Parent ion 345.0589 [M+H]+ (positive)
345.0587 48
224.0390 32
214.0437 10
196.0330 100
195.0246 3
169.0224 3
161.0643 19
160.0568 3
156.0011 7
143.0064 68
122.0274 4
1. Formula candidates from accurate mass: C9H15F2N4O4PS (-1.0 ppm), C13H14ClFN4O2S (+1.8 ppm), C13H13F5O3S (+3.1 ppm); 126 CHNOPSFCl formulas within 10 ppm
2. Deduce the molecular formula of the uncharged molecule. C13H14ClFN4O2S
3. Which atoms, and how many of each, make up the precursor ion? C13H15ClFN4O2S+
4. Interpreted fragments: 224.0390 C10H8ClFN3+, 143.0064 C7H5ClF+, 122.0274 C3H8NO2S+
5. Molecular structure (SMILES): Clc1ccc(Cn2cc(CNS(=O)(=O)C3CC3)nn2)cc1F
6. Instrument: Bruker timsTOF Pro 2
7. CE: 20 eV
8. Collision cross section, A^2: 180.1
